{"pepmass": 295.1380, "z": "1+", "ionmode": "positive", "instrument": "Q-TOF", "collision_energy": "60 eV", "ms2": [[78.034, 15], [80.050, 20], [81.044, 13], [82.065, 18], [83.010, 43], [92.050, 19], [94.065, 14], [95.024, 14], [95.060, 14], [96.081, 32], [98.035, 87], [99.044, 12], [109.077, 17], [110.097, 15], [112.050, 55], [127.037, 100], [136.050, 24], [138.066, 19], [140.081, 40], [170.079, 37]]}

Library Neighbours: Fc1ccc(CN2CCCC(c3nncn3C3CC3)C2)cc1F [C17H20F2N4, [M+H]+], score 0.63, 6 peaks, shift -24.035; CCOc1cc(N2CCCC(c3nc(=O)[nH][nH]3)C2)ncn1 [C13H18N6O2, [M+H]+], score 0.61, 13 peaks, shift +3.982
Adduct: [M+H]+
Neutral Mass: 294.1304
Formula: C11H17F3N4O2
Fragments: 127.037 C4H6F3O+; 112.050 C4H6N3O+; 98.035 C3H4N3O+
Smiles: O=c1nc(C2CCCN(CCOCC(F)(F)F)C2)[nH][nH]1
